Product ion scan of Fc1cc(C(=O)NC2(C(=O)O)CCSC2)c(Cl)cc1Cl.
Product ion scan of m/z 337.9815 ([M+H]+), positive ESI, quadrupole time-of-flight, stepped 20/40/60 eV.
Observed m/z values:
abundant [>30%]	190.9479
less abundant [5-30%]	102.0377 162.9518 291.9766
low abundance [<5%]	127.9829 142.9456 337.9822
CCS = 165.2
